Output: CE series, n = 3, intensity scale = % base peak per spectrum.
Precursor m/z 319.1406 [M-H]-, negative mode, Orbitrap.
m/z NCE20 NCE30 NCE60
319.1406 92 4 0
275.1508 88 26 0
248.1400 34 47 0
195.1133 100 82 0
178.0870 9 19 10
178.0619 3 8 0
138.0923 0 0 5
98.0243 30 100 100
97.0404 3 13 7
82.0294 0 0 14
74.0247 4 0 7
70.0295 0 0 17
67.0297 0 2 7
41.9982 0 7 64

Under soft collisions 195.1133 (C10H15N2O2-) leads; under hard collisions 98.0243 (C4H4NO2-) leads.
Q: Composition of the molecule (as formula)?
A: C15H20N4O4
Q: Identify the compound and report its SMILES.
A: O=C(O)Cn1cc(NC(=O)C2CC(=O)N(C3CCCC3)C2)cn1
